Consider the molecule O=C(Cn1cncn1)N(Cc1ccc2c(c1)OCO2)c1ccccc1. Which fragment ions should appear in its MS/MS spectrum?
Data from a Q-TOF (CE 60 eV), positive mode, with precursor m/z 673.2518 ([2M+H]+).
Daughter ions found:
106.065	165	C7H8N+
135.044	999	C8H7O2+
204.079	175
337.131	399	C18H17N4O3+
